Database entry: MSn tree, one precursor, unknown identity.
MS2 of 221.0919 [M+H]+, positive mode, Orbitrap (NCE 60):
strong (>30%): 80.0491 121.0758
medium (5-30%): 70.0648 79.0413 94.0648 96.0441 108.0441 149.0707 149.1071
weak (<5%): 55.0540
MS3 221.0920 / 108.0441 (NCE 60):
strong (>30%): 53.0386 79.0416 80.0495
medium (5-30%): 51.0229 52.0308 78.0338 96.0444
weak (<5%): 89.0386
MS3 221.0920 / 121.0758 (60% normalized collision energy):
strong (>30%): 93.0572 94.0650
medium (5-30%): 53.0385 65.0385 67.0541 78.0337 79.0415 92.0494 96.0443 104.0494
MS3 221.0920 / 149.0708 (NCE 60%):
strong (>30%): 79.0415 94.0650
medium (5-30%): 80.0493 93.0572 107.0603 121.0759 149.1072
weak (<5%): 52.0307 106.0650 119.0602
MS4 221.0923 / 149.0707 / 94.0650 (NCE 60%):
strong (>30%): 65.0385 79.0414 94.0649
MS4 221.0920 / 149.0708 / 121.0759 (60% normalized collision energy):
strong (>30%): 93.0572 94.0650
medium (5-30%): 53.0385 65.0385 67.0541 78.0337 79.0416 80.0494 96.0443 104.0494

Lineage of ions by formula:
C11H13N2O3+, minus C5H7NO2 gives C6H6NO+
C11H13N2O3+, minus C4H4O3 gives C7H9N2+
C11H13N2O3+, minus C3H4O2 gives C8H9N2O+, minus C2HNO gives C6H8N+
C11H13N2O3+, minus C3H4O2 gives C8H9N2O+, minus CO gives C7H9N2+
Anyone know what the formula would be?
C11H12N2O3
Name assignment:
1-(pyridine-4-carbonyl)pyrrolidine-2-carboxylic acid
Any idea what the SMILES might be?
C(=O)(c1ccncc1)N1CCCC1C(=O)O
